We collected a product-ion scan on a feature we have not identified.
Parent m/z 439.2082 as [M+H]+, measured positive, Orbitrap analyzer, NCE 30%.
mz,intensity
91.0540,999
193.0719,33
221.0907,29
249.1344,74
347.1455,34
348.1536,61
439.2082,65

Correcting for [M+H]+, the parent compound comes out at 439.2082 - 1.0073 = 438.2009 Da.
77 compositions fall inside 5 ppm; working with C22H26N6O4 (-1.4 ppm; RDBE 13).
Fragment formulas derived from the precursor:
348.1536 C15H20N6O4+, loss of C7H7
347.1455 C15H19N6O4+, loss of toluene (C7H8)
193.0719 C8H9N4O2+, loss of C14H18N2O2
91.0540 C7H7+, loss of C15H20N6O4; benzyl/tropylium
Substructure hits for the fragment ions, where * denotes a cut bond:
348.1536 *OC(=O)CN1N=C(C(C)(C)C)Cn2c1nc1c2c(=O)n(C)c(=O)n1C
347.1455 *OC(=O)CN1N=C(C(C)(C)C)Cn2c1nc1c2c(=O)n(C)c(=O)n1C
193.0719 *Cn1c(*)nc2c1c(=O)n(C)c(=O)n2C
91.0540 *Cc1ccccc1
Structure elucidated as Cn1c(=O)c2c(nc3n2CC(C(C)(C)C)=NN3CC(=O)OCc2ccccc2)n(C)c1=O; its formula is C22H26N6O4.
